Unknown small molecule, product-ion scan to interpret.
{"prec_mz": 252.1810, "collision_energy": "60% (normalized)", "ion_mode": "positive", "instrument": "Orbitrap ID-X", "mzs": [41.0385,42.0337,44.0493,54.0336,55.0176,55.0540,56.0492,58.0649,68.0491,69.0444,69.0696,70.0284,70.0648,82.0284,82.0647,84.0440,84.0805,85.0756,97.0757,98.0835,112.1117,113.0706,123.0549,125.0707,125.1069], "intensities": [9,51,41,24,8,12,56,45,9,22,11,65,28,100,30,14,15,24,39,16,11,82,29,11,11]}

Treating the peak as [M+H]+ leaves a neutral of 252.1810 - 1.0073 = 251.1737 Da.
My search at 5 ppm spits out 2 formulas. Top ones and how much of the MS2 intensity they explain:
C11H25NO5 +1.8 ppm, 11%
C12H21N5O -3.5 ppm, 100%
m/z 113.0706 fits C12H21N5O (as C5H9N2O+) and rules out C11H25NO5.
The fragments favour C12H21N5O (-3.5 ppm; RDBE 5).
Taking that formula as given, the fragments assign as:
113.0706 C5H9N2O+, loss of C7H13N3
97.0757 C5H9N2+, loss of C7H13N3O
82.0647 C5H8N+, loss of C7H14N4O
82.0284 C4H4NO+, loss of C8H18N4
70.0284 C3H4NO+, loss of C9H18N4
58.0649 C3H8N+, loss of C9H14N4O
56.0492 C3H6N+, loss of C9H16N4O
44.0493 C2H6N+, loss of C10H16N4O
42.0337 C2H4N+, loss of C10H18N4O
Possible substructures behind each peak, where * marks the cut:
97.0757 *C1CN(C)CCN1*
Assigned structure CC(C)C1CN(C)CCN1C(=O)c1cnnn1C; molecular formula C12H21N5O.
